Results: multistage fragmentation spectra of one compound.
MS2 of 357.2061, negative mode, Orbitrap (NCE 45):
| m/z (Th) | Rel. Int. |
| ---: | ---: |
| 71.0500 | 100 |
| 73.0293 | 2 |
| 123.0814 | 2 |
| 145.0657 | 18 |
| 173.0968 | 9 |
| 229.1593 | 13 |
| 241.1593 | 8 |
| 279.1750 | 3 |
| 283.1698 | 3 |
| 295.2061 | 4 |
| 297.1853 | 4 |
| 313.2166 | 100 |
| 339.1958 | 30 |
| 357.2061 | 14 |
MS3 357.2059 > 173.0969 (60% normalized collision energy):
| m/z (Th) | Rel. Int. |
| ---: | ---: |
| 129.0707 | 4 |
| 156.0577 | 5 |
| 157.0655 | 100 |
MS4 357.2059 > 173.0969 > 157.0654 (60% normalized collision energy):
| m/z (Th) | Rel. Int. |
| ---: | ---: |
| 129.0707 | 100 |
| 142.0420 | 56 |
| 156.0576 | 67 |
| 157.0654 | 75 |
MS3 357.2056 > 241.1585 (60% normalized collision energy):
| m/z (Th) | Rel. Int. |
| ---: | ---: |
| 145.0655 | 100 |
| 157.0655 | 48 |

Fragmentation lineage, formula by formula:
C22H29O4- -(C10H16O3)-> C12H13O- -(CH4)-> C11H9O-
C22H29O4- -(C5H8O3)-> C17H21O-
Q: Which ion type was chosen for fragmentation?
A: [M-H]-
Q: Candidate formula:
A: C22H30O4
Q: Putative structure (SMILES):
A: C(=O)(O)CCC1(O)CCC2C3C=CC4=CC(=O)CCC4(C)C3CCC21C
Q: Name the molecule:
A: Canrenoic acid
